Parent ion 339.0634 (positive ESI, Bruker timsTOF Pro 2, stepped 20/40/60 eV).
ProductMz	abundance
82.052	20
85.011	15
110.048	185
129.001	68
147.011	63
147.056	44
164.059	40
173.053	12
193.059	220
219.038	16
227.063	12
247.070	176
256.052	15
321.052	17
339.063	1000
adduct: [M+H]+
formula: C12H13F3N2O4S
name: 1,1-dioxo-N-[6-(2,2,2-trifluoroethoxy)pyridin-3-yl]-1lambda6-thiolane-3-carboxamide
smiles: O=C(Nc1ccc(OCC(F)(F)F)nc1)C1CCS(=O)(=O)C1
